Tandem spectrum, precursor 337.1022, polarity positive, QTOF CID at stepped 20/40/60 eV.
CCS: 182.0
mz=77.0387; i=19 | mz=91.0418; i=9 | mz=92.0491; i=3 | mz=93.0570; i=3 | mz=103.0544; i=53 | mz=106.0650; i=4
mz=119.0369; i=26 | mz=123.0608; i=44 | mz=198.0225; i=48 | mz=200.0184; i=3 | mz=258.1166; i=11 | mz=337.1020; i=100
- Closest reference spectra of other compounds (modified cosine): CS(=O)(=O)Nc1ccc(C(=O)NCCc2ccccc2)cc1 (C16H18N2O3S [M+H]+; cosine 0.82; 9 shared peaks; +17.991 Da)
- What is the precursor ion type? [M+H]+
- Monoisotopic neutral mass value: 336.0944
- Anyone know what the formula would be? C16H17FN2O3S
- Equivalents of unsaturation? 9
- Structural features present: amide; aniline nitrogen; sulfonamide; benzene ring; aryl fluoride
- Any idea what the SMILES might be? c1cccc(F)c1CCNC(=O)c1ccc(NS(C)(=O)=O)cc1
